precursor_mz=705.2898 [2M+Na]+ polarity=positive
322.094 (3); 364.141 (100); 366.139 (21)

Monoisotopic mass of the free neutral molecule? 341.1506
Neutral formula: C16H24ClN3O3
MS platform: Bruker timsTOF Pro 2
CE: 40 eV
Collision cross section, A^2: 243.4
